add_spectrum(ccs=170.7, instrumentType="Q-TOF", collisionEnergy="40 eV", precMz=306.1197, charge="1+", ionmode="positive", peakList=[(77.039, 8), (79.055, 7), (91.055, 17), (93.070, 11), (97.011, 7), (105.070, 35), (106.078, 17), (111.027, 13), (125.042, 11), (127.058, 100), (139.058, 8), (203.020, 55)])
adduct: [M+H]+
formula: C13H23NO3S2
smiles: CC(C)C(CO)NS(=O)(=O)c1ccc(C(C)(C)C)s1
